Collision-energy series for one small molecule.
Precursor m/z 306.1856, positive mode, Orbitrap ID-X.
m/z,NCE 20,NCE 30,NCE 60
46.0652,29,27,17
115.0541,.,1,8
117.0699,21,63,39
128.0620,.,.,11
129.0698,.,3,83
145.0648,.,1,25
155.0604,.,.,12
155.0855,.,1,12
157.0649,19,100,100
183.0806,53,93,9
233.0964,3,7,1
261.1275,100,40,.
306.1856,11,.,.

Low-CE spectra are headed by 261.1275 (C19H17O+); high-CE spectra are headed by 157.0649 (C11H9O+).
Adduct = [M+H]+
Fragments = 261.1275 C19H17O+; 183.0806 C13H11O+; 157.0649 C11H9O+; 155.0855 C12H11+; 145.0648 C10H9O+; 129.0698 C10H9+; 128.0620 C10H8+; 117.0699 C9H9+
Formula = C21H23NO
Smiles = CN(C)C(CCOc1cccc2ccccc12)c1ccccc1
Name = Dapoxetine
